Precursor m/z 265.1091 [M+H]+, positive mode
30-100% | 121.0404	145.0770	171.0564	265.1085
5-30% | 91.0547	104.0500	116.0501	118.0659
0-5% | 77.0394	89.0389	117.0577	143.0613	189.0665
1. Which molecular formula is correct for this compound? C15H12N4O
2. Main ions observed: 171.0564 C10H7N2O+, 145.0770 C9H9N2+, 143.0613 C9H7N2+, 121.0404 C6H5N2O+, 77.0394 C6H5+
3. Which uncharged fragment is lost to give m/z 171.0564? C5H6N2
4. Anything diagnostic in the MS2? 77.0394 = phenyl
5. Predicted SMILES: O=C(Nc1cccnc1)c1cn(-c2ccccc2)cn1
6. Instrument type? Bruker timsTOF Pro 2
7. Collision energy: 20/40/60 eV combined
8. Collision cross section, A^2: 165.8
